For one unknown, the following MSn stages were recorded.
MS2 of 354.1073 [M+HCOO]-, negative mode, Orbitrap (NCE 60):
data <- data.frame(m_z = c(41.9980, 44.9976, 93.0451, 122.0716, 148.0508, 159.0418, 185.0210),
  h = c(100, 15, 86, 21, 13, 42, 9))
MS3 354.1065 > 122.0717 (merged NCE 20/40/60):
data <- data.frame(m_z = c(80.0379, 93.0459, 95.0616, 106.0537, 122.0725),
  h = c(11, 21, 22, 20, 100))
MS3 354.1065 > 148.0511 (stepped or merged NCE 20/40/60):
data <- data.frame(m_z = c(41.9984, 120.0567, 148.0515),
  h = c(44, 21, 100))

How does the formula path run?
C16H15F3N3O3- -(C10H7F3O3)-> C6H8N3-
C16H15F3N3O3- -(C9H9F3O2)-> C7H6N3O-
So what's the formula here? C15H14F3N3O. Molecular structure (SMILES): O=C(Cc1cccc(C(F)(F)F)c1)N1CCc2nc[nH]c2C1. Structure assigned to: 1-{1H,4H,5H,6H,7H-IMIDAZO[4,5-C]PYRIDIN-5-YL}-2-[3-(TRIFLUOROMETHYL)PHENYL]ETHAN-1-ONE.
